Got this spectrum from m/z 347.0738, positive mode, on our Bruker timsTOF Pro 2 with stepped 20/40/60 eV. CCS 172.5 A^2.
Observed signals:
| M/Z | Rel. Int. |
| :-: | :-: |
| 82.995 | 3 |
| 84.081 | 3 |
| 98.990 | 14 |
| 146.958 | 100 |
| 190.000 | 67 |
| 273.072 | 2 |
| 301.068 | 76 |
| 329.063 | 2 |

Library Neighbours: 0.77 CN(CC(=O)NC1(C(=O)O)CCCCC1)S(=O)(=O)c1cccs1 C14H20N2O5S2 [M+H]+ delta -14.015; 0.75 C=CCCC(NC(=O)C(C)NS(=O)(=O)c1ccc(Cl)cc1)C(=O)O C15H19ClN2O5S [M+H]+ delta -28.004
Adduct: [M+H]+
Formula: C13H18N2O5S2
Smiles: CN(CC(=O)NC1(C(=O)O)CCCC1)S(=O)(=O)c1cccs1
